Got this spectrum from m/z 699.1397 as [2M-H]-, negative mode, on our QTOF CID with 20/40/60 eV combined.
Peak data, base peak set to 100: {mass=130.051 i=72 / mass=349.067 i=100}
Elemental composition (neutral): C16H15FN2O4S. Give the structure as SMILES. C1(C(=O)O)CN(C(=O)Cc2csc(-c3cccc(F)c3)n2)CCO1. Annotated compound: 4-{2-[2-(3-fluorophenyl)-1,3-thiazol-4-yl]acetyl}morpholine-2-carboxylic acid.
